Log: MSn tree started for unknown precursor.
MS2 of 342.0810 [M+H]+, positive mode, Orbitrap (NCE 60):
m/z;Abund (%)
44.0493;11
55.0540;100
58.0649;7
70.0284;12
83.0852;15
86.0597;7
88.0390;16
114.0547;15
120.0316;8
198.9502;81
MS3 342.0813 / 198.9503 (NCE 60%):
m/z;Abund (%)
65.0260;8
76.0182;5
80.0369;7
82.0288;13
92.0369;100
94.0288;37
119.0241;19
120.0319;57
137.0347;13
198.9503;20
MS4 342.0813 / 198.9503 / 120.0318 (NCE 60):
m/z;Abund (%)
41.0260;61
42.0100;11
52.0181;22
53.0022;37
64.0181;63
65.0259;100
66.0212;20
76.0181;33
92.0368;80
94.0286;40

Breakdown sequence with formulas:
C14H21BrN3O2+, minus C8H17NO gives C6H4BrN2O+, minus Br gives C6H4N2O+
Determine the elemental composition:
C14H20BrN3O2
Tentative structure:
CC(C)CC1COCCN1C(=O)Nc1ccncc1Br
